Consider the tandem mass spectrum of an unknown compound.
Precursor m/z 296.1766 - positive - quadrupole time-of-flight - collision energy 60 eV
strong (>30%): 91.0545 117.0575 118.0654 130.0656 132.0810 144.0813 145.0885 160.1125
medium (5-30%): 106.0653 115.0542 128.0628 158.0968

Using [M+H]+, the arithmetic 296.1766 - 1.0073 gives 295.1693 Da for M.
Formula: C18H21N3O, +2.9 ppm, RDBE 10 (one of 14 candidates at 10 ppm).
The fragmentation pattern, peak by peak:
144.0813 C10H10N+, loss of C8H12N2O
132.0810 C9H10N+, loss of C9H12N2O
130.0656 C9H8N+, loss of C9H14N2O
118.0654 C8H8N+, loss of C10H14N2O
91.0545 C7H7+, loss of C11H15N3O; benzyl/tropylium
Annotated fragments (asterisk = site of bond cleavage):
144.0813 *N1CCCCc2ccccc21
91.0545 *Cc1ccccc1*
Annotated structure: N-[(pyridin-2-yl)methyl]-2-(2,3,4,5-tetrahydro-1H-1-benzazepin-1-yl)acetamide (C18H21N3O), O=C(CN1CCCCc2ccccc21)NCc1ccccn1
